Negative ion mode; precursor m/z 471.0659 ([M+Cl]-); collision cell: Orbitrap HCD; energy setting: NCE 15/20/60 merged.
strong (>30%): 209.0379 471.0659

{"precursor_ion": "C19H21Cl2N4O4S-", "formula": "C19H21ClN4O4S", "smiles": "COc1ccc(Cl)cc1NC(=O)NCCN1c2ccccc2N(C2CC2)S1(=O)=O"}
